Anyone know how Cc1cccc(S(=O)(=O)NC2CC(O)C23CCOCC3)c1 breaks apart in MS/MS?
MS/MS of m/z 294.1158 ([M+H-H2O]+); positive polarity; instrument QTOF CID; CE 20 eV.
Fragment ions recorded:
strong (>30%): 91.0545 105.0703 108.0818 123.0813 139.0994 155.0165 264.1062 294.1161
medium (5-30%): 93.0714 94.0674 95.0135 138.0916 172.0433 180.0657 184.0418 250.0902
